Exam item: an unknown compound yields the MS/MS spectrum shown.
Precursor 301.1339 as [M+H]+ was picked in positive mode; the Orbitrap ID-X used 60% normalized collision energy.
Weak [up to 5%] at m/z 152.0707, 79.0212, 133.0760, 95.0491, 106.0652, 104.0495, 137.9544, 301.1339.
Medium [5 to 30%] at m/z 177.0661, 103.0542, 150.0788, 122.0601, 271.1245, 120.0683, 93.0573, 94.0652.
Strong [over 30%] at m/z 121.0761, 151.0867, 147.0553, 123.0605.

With [M+H]+ as the ion type, we get M = 301.1339 - 1.0073 = 300.1266.
Note: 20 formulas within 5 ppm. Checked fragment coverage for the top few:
C20H16N2O +1.2 ppm, 78%
C10H14F2N8O +2.5 ppm, 87%
C17H17FN2O2 -2.6 ppm, 99%
C12H20N4O3S +3.4 ppm, 88%
Anyone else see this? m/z 123.0605 fits C8H8F+ from C17H17FN2O2 but nothing from C12H20N4O3S.
Preferred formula C17H17FN2O2 -- -2.6 ppm, RDBE 10, strongest fragment support.
Taking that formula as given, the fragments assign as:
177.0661 C9H9N2O2+, loss of C8H9F
151.0867 C8H11N2O+, loss of C9H7FO
147.0553 C8H7N2O+, loss of C9H11FO
123.0605 C8H8F+, loss of C9H10N2O2
121.0761 C7H9N2+, loss of C10H9FO2
Observed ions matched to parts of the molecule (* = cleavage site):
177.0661 *C(=O)Nc1cnc2c(c1)COCC2
151.0867 *Nc1cnc2c(c1)COCC2
147.0553 *Nc1cnc2c(c1)COCC2
123.0605 *C(C)c1cccc(F)c1
With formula C17H17FN2O2, the structure that explains the spectrum is CC(C(=O)Nc1cnc2c(c1)COCC2)c1cccc(F)c1.
